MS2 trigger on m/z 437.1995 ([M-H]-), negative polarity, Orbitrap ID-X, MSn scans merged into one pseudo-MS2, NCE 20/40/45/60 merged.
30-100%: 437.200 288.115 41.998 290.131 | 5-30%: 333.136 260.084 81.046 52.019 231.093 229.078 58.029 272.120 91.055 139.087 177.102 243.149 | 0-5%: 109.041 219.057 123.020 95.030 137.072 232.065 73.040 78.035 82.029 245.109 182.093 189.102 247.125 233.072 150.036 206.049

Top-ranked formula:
C24H27FN4O3
Structure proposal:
O=C(CN1CCC2(CC1)NC(=O)N(Cc1ccc(F)cc1)C2=O)NCCc1ccccc1
